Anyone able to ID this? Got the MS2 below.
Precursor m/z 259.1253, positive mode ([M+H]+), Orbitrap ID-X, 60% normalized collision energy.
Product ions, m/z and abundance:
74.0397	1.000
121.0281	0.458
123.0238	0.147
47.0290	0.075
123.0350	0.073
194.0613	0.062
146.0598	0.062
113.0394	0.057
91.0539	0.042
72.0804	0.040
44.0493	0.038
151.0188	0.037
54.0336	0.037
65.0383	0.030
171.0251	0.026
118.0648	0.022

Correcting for [M+H]+, the parent compound comes out at 259.1253 - 1.0073 = 258.1180 Da.
8 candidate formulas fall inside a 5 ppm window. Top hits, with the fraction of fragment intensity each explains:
C12H16F2N2O2 +0.2 ppm, 93%
C13H20FO2P -1.8 ppm, 37%
C7H17ClF2N6 +3.5 ppm, 75%
C9H17F3N2O3 -4.3 ppm, 52%
C15H15FN2O +4.6 ppm, 74%
Fragment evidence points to C12H16F2N2O2; deviation +0.2 ppm, 5 rings plus double bonds.
Subformula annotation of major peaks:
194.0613 C10H9FNO2+, loss of C2H8FN
151.0188 C8H4FO2+, loss of C4H13FN2
146.0598 C9H8NO+, loss of C3H9F2NO
123.0238 C7H4FO+, loss of C5H13FN2O
121.0281 C7H5O2+, loss of C5H12F2N2
72.0804 C4H10N+, loss of C8H7F2NO2
44.0493 C2H6N+, loss of C10H11F2NO2
Record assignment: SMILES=N(CC)CCNC(=O)c1ccccc1OC(F)F; formula=C12H16F2N2O2
